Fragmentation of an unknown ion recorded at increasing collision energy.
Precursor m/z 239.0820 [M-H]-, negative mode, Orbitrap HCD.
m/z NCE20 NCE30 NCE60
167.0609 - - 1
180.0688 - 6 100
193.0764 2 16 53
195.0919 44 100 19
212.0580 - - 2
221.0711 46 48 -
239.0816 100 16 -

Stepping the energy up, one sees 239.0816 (C14H11N2O2-) lose its lead to 180.0688 (C12H8N2-).
Assigned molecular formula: C14H12N2O2
Chemical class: Alkaloids and derivatives > Harmala alkaloids
Biosynthetic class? Alkaloids > Tryptophan alkaloids
Name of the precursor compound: 3-(9H-pyrido(3,4-b)indol-1-yl)propanoic acid
Best-matching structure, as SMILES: O=C(O)CCc1nccc2c1[nH]c1ccccc12
